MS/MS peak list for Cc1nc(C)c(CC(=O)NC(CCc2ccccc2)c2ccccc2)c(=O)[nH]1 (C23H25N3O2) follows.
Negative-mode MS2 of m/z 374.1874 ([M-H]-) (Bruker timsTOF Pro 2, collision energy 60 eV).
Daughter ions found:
strong (>30%): 135.056 [C7H7N2O-] 137.072 [C7H9N2O-]
medium (5-30%): 163.051 [C8H7N2O2-] 161.059 95.061 [C5H7N2-]
weak (<5%): 160.051 [C8H6N3O-] 122.048 [C6H6N2O-] 123.056 [C6H7N2O-] 120.045 [C7H6NO-]
